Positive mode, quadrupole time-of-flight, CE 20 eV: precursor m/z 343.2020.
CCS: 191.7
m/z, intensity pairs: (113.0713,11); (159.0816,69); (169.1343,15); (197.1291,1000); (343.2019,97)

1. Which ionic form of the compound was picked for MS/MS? [M+H]+
2. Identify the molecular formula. C20H26N2O3
3. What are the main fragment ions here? 197.1291 C10H17N2O2+, 159.0816 C11H11O+
4. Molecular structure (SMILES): O=C1C(N2CC=C(c3ccc(O)cc3)CC2)CCN1C1CCOCC1
5. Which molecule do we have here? 3-[4-(4-hydroxyphenyl)-1,2,3,6-tetrahydropyridin-1-yl]-1-(oxan-4-yl)pyrrolidin-2-one
